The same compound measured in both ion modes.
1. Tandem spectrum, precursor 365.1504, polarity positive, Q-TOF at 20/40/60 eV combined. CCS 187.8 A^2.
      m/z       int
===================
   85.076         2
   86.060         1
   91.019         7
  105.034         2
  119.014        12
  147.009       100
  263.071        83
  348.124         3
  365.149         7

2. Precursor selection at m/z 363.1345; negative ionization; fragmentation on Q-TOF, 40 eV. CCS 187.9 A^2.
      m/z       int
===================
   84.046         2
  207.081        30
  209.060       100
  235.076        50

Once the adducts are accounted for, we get 364.1431 from 365.1504 as [M+H]+; 364.1418 from 363.1345 as [M-H]-.
From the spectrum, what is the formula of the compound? C21H20N2O4. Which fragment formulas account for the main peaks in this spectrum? from the [M-H]- precursor, 235.076 C16H11O2-; 207.081 C15H11O-. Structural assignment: Cc1c(-c2ccccc2)oc2c(C(=O)NCCCC(N)=O)cccc2c1=O.
